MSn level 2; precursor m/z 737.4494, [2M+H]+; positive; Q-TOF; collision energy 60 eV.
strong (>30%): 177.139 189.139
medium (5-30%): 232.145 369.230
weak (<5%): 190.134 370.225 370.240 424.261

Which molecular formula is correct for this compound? C21H28N4O2. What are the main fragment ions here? 369.230 C21H29N4O2+, 189.139 C12H17N2+, 177.139 C11H17N2+. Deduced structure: CC1CCN(c2ccc(CNC(=O)NC(CO)c3ccccc3)cn2)CC1.
